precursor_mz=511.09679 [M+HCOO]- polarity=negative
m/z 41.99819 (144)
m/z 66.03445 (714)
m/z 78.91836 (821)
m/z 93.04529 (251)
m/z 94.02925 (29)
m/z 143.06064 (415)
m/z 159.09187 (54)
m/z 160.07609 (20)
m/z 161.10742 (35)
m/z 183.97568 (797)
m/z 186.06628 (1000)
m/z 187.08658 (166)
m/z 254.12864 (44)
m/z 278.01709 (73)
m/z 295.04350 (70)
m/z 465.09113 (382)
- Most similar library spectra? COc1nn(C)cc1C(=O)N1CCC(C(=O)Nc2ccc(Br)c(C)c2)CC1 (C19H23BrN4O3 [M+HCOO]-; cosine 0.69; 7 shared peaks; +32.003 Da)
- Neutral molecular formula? C23H23BrN4O2
- Peak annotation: 186.06628 C10H8N3O-; 183.97568 C7H7BrN-; 143.06064 C9H7N2-; 78.91836 Br-; 66.03445 C4H4N-
- Class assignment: N-acylpiperidines
- Contained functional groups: amide; benzene ring; pyridine; piperidine; aryl bromide
- Identity: N-(4-BROMO-2-METHYLPHENYL)-1-[1-(PYRIDIN-3-YL)-1H-PYRROLE-2-CARBONYL]PIPERIDINE-4-CARBOXAMIDE
- Connectivity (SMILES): Cc1cc(Br)ccc1NC(=O)C1CCN(C(=O)c2cccn2-c2cccnc2)CC1
- MS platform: Orbitrap ID-X, MSn scans merged into one pseudo-MS2
- CE: NCE 15/20/40/60 merged
